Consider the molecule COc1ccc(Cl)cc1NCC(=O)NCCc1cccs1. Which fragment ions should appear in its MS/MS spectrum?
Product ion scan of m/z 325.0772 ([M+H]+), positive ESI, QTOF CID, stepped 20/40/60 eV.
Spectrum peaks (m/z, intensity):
- > 30 %: 154.0062, 155.0138, 170.0377
- 5–30 %: 111.0269, 128.0533, 325.0777
- ≤ 5 %: 107.0731, 117.0577, 215.0591
Collision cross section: 175.6
